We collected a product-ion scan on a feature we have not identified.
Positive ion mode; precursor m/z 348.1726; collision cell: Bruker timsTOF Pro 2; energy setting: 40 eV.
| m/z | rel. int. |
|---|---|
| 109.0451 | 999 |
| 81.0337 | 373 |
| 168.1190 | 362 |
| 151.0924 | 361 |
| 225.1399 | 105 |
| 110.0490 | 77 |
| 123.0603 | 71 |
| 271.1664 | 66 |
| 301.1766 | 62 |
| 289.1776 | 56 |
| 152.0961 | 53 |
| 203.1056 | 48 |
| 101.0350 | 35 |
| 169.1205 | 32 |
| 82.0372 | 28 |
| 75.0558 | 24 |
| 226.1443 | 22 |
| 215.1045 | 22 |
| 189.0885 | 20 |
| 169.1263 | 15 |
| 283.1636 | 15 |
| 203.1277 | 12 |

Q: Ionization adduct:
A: [M+H]+
Q: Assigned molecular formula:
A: C18H22FN3O3
Q: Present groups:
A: amide, urea, benzene ring, furan, aryl fluoride
Q: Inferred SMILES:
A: CC(C)(CNC(=O)CNC(=O)NCc1ccco1)c1ccccc1F
